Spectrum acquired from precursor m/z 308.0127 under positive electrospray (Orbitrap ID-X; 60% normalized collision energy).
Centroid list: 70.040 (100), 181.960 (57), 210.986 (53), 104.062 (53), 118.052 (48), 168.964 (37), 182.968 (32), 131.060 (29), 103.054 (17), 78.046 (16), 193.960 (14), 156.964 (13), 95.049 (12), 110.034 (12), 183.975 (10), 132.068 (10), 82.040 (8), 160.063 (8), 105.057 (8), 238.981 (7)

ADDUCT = [M+H]+
NEUTRAL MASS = 307.0069
PRECURSOR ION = C11H11BrN5O+
FRAGMENTS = 210.986 C8H8BrN2+; 182.968 C7H6BrN+; 181.960 C7H5BrN+; 118.052 C7H6N2+; 70.040 C2H4N3+
FORMULA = C11H10BrN5O
RDBE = 9
GROUPS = amide; benzene ring; aryl bromide
SMILES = O=C(Cn1cncn1)NN=Cc1cccc(Br)c1
NAME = N'-(3-bromobenzylidene)-2-(1H-1,2,4-triazol-1-yl)acetohydrazide
